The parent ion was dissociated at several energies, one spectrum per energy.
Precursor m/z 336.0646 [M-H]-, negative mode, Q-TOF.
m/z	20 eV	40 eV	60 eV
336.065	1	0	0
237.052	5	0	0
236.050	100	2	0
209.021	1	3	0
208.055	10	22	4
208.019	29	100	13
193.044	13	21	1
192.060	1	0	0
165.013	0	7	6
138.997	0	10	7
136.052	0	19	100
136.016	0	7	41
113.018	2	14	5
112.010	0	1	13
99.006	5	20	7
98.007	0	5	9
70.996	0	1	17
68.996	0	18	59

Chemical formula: C12H14F3N3O3S. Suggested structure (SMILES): Cc1csc(NC(=O)C2CCCN2C(=O)OCC(F)(F)F)n1.
